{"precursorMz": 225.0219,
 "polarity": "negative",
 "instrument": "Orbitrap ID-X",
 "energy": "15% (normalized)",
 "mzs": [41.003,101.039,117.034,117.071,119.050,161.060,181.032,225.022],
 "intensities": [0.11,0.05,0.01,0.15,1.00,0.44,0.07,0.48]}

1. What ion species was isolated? [M-H]-
2. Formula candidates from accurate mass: C11H3FN4O (+0.4 ppm), C7H8F2O6 (+1.2 ppm), C8H12F2OS2 (-2.6 ppm), C13H7ClN2 (-2.7 ppm), C10H10O4S (-3.6 ppm); 8 CHNOPSFCl formulas within 5 ppm
3. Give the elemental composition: C10H10O4S
4. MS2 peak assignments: 161.060 C10H9O2-, 119.050 C8H7O-, 117.071 C9H9-
5. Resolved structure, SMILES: O=C(O)CC1CS(=O)(=O)c2ccccc21
